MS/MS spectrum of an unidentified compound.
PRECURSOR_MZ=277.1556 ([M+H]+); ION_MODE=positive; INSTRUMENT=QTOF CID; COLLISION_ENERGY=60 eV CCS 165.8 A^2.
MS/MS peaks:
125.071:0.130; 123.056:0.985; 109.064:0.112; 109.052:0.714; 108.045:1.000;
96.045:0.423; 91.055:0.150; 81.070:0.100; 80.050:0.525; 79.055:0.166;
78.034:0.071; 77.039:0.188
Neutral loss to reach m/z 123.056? C9H14O2
State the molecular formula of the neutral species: C15H20N2O3
Calc. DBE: 7
Name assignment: rac-(1R,2S)-N-[(5-hydroxypyridin-3-yl)methyl]-2-(oxan-4-yl)cyclopropane-1-carboxamide
Can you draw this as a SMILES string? O=C(NCc1cncc(O)c1)C1CC1C1CCOCC1
